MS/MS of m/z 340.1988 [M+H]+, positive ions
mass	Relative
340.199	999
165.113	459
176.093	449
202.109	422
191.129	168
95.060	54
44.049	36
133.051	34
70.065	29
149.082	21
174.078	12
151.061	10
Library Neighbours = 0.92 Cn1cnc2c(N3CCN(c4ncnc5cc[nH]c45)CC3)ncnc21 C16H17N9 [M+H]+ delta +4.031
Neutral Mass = 339.1920
Formula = C16H21N9
Name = N,N-dimethyl-6-(4-{1-methyl-1H-pyrazolo[3,4-d]pyrimidin-4-yl}piperazin-1-yl)pyrimidin-4-amine
Smiles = CN(C)c1cc(N2CCN(c3ncnc4c3cnn4C)CC2)ncn1
Instrument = Orbitrap ID-X
Collision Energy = merged NCE 20/45/60
